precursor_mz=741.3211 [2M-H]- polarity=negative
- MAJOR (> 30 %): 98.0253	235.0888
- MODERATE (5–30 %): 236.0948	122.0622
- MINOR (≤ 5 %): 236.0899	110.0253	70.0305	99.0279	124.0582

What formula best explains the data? C20H22FN3O3. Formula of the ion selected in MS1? C40H43F2N6O6-. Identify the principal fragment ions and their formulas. 235.0888 C12H12FN2O2-; 110.0253 C5H4NO2-; 98.0253 C4H4NO2-. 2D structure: Cc1cc(C)c(CNC(=O)C2CC(=O)N(c3ccc(C)c(F)c3)C2)c(=O)[nH]1. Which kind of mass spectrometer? Bruker timsTOF Pro 2. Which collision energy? 60 eV. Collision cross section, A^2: 264.9.
